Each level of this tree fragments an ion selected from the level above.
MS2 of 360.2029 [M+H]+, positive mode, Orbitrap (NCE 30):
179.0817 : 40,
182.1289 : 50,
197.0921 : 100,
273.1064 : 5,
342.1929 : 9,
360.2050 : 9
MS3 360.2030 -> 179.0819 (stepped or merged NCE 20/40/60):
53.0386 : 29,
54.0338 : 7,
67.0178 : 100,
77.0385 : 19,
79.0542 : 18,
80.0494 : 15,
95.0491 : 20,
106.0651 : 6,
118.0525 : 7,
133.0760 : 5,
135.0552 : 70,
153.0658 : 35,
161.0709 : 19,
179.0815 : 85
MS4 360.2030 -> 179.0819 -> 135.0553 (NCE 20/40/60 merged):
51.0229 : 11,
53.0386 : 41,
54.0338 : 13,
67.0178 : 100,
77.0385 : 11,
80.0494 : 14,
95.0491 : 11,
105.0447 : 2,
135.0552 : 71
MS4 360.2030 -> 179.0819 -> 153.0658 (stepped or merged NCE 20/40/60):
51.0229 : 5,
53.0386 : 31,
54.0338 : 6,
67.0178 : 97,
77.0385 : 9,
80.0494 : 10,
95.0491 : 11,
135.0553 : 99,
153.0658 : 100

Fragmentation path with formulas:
C18H26N5O3+ -(C9H15N3O)-> C9H11N2O2+ -(C2H4O)-> C7H7N2O+
C18H26N5O3+ -(C9H15N3O)-> C9H11N2O2+ -(C2H2)-> C7H9N2O2+
Formula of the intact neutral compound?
C18H25N5O3
Structure, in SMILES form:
Cc1noc(C2(C)CCN(C(=O)c3n[nH]c4c3CC(C)OC4C)CC2)n1
